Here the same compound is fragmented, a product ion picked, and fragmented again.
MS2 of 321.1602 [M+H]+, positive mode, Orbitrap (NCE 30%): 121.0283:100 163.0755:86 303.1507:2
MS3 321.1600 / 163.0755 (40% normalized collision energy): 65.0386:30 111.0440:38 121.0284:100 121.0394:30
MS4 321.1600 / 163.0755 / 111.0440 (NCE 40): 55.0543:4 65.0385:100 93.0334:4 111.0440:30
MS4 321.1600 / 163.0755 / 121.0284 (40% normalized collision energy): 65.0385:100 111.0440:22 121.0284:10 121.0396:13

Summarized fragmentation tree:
C20H21N2O2+, minus C10H10N2 gives C10H11O2+, minus C4H4 gives C6H7O2+
C20H21N2O2+, minus C10H10N2 gives C10H11O2+, minus C3H6 gives C7H5O2+
FORMULA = C20H20N2O2
CLASS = Organoheterocyclic compounds / Quinolines and derivatives
SMILES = Cc1ccc2cccc(NC(=O)c3ccc(OC(C)C)cc3)c2n1
